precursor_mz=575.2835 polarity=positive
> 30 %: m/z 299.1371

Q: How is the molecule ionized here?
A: [2M+Na]+
Q: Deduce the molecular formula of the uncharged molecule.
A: C15H20N2O3
Q: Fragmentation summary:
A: 299.1371 C15H20N2NaO3+
Q: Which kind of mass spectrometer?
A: Bruker timsTOF Pro 2
Q: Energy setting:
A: 20 eV
Q: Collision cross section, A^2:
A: 234.2
